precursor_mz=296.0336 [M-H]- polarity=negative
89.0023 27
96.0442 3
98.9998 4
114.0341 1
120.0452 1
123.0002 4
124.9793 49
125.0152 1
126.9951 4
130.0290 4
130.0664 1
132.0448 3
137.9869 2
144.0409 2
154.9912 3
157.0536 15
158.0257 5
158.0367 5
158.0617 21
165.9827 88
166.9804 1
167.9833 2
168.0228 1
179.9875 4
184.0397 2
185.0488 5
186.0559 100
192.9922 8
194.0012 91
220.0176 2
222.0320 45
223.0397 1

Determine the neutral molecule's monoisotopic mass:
297.0404
Determine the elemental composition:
C13H12ClNO5
Structure, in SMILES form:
c1(C(=O)N2CCCC2C(=O)O)cc(Cl)c2c(c1)OCO2
MS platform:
Bruker timsTOF Pro 2
Collision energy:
40 eV
CCS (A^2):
168.2
